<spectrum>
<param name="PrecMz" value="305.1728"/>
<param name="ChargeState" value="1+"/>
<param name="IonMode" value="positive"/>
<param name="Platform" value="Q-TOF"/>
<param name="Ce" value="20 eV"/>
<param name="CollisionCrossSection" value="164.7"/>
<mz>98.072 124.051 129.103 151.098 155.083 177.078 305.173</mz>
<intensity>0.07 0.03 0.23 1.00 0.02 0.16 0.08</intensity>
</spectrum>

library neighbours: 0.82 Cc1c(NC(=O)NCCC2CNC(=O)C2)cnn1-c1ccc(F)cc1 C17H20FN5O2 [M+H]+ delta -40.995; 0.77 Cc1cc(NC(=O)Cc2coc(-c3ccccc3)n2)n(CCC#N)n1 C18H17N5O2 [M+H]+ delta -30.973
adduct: [M+H]+
formula: C14H20N6O2
fragments: 177.078 C8H9N4O+; 151.098 C7H11N4+; 129.103 C6H13N2O+; 98.072 C4H8N3+
name: 1-[1-(2-cyanoethyl)-5-methyl-1H-pyrazol-3-yl]-3-[(1-methyl-5-oxopyrrolidin-3-yl)methyl]urea
smiles: Cc1cc(NC(=O)NCC2CC(=O)N(C)C2)nn1CCC#N
